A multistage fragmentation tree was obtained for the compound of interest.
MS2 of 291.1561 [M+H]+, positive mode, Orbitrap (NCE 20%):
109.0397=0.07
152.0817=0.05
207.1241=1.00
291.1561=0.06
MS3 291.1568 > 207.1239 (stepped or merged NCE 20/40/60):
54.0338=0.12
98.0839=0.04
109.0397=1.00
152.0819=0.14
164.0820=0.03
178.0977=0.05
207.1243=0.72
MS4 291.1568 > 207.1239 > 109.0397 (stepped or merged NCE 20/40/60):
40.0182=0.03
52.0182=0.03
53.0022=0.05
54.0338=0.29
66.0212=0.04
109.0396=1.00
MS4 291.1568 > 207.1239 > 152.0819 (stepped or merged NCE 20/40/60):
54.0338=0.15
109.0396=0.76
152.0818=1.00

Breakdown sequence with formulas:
C13H19N6O2+ -(C3H4N2O)-> C10H15N4O+ -(C5H10N2)-> C5H5N2O+
C13H19N6O2+ -(C3H4N2O)-> C10H15N4O+ -(C3H5N)-> C7H10N3O+
Formula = C13H18N6O2
Smiles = C1CN(C(=O)c2ccnn2C)CCN1Cc1noc(C)n1
